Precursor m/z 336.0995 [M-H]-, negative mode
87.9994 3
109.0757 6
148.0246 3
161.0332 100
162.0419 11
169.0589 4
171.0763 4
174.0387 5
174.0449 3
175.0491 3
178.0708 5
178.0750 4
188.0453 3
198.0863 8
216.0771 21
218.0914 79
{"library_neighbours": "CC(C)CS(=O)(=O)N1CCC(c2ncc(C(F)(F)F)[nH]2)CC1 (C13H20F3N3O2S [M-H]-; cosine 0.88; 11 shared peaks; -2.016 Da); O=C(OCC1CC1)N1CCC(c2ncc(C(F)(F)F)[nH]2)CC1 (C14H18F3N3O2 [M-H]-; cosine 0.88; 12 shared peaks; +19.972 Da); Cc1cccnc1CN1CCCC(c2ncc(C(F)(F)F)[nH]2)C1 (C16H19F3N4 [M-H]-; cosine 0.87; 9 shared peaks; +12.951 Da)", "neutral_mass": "337.1072", "candidate_formulas": "C13H18F3N3O2S (-1.2 ppm), C13H21F2N3OS2 (-7.8 ppm), C14H11N9O2 (+9.5 ppm), C15H16F5NO2 (-9.9 ppm); 68 CHNOPSFCl formulas within 10 ppm", "formula": "C13H18F3N3O2S", "precursor_ion": "C13H17F3N3O2S-", "rdbe": "5", "groups": "sulfonamide; piperidine; imidazole; trifluoromethyl", "smiles": "C=CCCS(=O)(=O)N1CCC(c2ncc(C(F)(F)F)[nH]2)CC1", "instrument": "Bruker timsTOF Pro 2", "collision_energy": "60 eV", "ccs": "169.9"}
